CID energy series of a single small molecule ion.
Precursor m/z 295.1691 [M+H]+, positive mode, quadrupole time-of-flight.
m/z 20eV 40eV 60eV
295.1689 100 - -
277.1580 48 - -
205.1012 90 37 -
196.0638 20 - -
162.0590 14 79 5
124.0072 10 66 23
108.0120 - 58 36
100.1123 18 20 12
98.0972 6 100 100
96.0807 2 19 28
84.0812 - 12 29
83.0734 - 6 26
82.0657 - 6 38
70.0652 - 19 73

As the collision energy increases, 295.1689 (C12H27N2O4S+) gives way to 98.0972 (C6H12N+) as the dominant ion.
Fragments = 277.1580 C12H25N2O3S+, 205.1012 C8H17N2O2S+, 196.0638 C6H14NO4S+, 162.0590 C6H12NO2S+, 108.0120 C2H6NO2S+, 100.1123 C6H14N+, 98.0972 C6H12N+, 96.0807 C6H10N+
Formula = C12H26N2O4S
Name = 2-{[(azepane-1-sulfonyl)(methyl)amino]methyl}-2-methylpropane-1,3-diol
Smiles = CN(CC(C)(CO)CO)S(=O)(=O)N1CCCCCC1
